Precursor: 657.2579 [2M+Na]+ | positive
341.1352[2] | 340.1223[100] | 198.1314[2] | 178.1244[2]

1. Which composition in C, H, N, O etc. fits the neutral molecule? C17H17F2N3O
2. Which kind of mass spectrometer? Bruker timsTOF Pro 2
3. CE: 60 eV
4. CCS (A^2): 250.8
